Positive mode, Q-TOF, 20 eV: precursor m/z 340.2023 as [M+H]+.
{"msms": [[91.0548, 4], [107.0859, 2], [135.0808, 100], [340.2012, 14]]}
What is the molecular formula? C20H25N3O2. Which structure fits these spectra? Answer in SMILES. CCOc1ccccc1CNCC1CC(=O)N(C)C1c1ccncc1.
